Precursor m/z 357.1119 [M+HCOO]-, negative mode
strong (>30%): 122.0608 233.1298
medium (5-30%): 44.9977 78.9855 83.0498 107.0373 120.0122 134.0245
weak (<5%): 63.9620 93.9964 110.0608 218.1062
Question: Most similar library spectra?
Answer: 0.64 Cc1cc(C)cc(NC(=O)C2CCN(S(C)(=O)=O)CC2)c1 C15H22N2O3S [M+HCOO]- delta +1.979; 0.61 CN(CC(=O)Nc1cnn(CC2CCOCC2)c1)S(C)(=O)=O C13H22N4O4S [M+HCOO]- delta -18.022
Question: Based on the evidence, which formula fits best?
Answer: C14H20N2O4S
Question: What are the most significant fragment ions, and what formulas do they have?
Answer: 233.1298 C13H17N2O2-; 122.0608 C7H8NO-; 120.0122 C3H6NO2S-; 83.0498 C5H7O-; 78.9855 CH3O2S-
Question: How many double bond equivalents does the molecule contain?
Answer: 6
Question: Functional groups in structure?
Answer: amide; methoxy; sulfonamide; benzene ring; piperidine
Question: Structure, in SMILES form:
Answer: COc1ccccc1NC(=O)C1CCCN(S(C)(=O)=O)C1
Question: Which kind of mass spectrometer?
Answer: Orbitrap ID-X
Question: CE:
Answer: NCE 60
